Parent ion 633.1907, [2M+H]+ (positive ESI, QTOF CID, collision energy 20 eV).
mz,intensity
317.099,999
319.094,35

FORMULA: C13H20N2O3S2
